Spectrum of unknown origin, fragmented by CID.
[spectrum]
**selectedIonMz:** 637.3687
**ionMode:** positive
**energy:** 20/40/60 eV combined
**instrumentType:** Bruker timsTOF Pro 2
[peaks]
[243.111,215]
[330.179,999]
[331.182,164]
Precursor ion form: [2M+Na]+. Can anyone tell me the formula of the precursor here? C32H50N6NaO6+. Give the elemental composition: C16H25N3O3. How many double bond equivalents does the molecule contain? 6. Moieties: amide, alcohol, methoxy, tertiary amine, pyridine, piperidine. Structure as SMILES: COc1ccnc(CN2CCCC(O)(CC(=O)N(C)C)C2)c1.
